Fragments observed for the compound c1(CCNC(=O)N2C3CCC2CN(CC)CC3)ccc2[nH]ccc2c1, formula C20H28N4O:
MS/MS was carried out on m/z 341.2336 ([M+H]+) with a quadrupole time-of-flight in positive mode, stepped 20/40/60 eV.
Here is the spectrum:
- moderate, 5-30%: 84.0811 [C5H10N+],155.1545 [C9H19N2+]
- intense, above 30% of base peak: 153.1028 [C8H13N2O+],181.1342 [C10H17N2O+],341.2342 [C20H29N4O+]
